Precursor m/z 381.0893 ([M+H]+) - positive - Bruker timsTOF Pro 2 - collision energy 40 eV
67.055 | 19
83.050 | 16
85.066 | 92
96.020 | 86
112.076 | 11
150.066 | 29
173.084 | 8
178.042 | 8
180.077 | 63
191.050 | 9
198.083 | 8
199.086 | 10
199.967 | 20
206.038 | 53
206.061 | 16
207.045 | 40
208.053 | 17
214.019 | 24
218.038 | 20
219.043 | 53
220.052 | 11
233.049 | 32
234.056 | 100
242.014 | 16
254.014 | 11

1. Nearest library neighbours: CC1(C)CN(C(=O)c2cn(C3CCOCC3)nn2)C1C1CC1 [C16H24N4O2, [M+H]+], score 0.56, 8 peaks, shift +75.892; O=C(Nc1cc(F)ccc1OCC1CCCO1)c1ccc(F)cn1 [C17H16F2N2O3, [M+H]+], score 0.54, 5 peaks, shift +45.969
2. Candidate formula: C17H18Cl2N4O2
3. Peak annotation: 199.967 C8H4Cl2NO+; 180.077 C8H10N3O2+; 178.042 C10H9ClN+; 150.066 C7H8N3O+; 96.020 C3H2N3O+; 85.066 C5H9O+; 83.050 C5H7O+; 67.055 C5H7+
4. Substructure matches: amide, benzene ring, aryl chloride
5. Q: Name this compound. 5,7-dichloro-1-[1-(oxan-4-yl)-1H-1,2,3-triazole-4-carbonyl]-1,2,3,4-tetrahydroquinoline
6. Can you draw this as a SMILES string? c1(Cl)cc(Cl)cc2c1CCCN2C(=O)c1cn(C2CCOCC2)nn1
